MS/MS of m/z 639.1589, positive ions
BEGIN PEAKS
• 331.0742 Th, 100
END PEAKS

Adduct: [2M+Na]+
Formula: C14H14ClFN4O
Instrument: Bruker timsTOF Pro 2
Collision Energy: 20/40/60 eV combined
Ccs: 242.7
